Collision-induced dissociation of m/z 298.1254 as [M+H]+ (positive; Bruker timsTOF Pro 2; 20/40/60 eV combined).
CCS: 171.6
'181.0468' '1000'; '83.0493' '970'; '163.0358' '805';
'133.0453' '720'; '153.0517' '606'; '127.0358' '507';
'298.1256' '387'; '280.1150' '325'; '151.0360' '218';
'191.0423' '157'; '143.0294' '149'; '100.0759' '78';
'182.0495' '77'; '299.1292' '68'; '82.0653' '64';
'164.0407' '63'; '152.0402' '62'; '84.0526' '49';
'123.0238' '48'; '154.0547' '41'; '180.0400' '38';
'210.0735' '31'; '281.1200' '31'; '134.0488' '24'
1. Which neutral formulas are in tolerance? C15H17F2NO3 (+1.6 ppm), C9H19N3O8 (+3.1 ppm), C13H17ClFN5 (+8.3 ppm), C12H21F2NO3S (-9.8 ppm); 28 CHNOPSFCl formulas within 10 ppm
2. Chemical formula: C15H17F2NO3
3. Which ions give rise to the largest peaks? 280.1150 C15H16F2NO2+, 181.0468 C10H7F2O+, 163.0358 C10H5F2+, 153.0517 C9H7F2+, 151.0360 C9H5F2+, 133.0453 C9H6F+, 127.0358 C7H5F2+, 83.0493 C5H7O+
4. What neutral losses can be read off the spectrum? H2O (water) to 280.1150
5. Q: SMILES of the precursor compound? O=C(NCC1(O)CCOC1)C1CC1c1ccc(F)c(F)c1
